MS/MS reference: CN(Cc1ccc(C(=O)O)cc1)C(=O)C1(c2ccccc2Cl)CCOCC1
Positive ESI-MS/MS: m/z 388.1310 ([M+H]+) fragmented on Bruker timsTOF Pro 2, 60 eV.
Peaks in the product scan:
abundant: 107.050 [C7H7O+]	125.016 [C7H6Cl+]. less abundant: 77.040 [C6H5+]	103.055 [C8H7+]	115.055 [C9H7+]	116.062 [C9H8+]	128.064 [C10H8+]	129.071 [C10H9+]	130.078 [C10H10+]	135.045 [C8H7O2+]	139.032 [C8H8Cl+]	141.071 [C11H9+]	142.078 [C11H10+]	151.032 [C9H8Cl+]	165.048 [C10H10Cl+]. low abundance: 137.016 [C8H6Cl+]	138.995	149.015 [C9H6Cl+]	162.024 [C10H7Cl+].
Collision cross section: 186.5
